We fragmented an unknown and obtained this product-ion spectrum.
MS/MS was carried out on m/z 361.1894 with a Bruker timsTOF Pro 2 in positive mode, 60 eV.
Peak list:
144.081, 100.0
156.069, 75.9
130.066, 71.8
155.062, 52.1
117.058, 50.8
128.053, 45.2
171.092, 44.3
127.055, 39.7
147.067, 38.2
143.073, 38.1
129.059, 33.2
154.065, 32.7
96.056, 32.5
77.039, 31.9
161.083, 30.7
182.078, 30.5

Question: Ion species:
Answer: [M+H]+
Question: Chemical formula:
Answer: C19H20N8
Question: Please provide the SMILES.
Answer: CC1(C)Cc2c(cnn2-c2ccccc2)CN(c2nccn3nnnc23)C1
